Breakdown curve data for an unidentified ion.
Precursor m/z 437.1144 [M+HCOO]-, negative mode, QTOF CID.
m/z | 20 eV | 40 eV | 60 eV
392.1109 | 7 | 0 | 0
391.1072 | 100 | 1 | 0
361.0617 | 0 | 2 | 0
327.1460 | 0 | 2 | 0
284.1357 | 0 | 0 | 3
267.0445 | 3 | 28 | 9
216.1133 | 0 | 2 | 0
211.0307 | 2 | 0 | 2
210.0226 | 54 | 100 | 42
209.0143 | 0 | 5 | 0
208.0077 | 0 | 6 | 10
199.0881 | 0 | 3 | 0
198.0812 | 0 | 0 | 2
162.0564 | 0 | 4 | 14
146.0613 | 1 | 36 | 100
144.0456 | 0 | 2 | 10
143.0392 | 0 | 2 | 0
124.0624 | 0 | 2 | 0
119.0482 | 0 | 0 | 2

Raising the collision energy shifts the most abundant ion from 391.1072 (C17H19N4O5S-) to 146.0613 (C9H8NO-).
Annotate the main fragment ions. 391.1072 C17H19N4O5S-, 267.0445 C11H11N2O4S-, 210.0226 C9H8NO3S-, 208.0077 C9H6NO3S-, 146.0613 C9H8NO-, 144.0456 C9H6NO-. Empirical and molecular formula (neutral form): C17H20N4O5S. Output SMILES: CCc1noc(C2CC(O)CN2S(=O)(=O)c2ccc3c(c2)C(=O)NCC3)n1.
